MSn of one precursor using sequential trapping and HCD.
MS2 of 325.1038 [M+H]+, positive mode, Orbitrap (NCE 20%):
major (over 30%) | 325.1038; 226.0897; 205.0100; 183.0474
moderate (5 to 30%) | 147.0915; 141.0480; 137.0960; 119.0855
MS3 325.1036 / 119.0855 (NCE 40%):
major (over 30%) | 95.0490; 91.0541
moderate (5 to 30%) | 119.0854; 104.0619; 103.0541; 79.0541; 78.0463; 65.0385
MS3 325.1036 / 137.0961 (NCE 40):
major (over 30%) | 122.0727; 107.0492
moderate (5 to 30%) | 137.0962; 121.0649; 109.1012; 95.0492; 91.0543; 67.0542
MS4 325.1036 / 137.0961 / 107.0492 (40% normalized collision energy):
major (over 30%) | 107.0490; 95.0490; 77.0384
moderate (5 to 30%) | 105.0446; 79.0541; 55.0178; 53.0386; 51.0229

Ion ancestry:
C15H21N2O2S2+, minus C6H10N2O2S2 gives C9H11+
Composition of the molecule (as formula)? C15H20N2O2S2
Predicted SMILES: c1c(C)cc(C)c(S(=O)(=O)N(C)CCc2nccs2)c1C
So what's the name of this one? N,2,4,6-tetramethyl-N-[2-(1,3-thiazol-2-yl)ethyl]benzene-1-sulfonamide
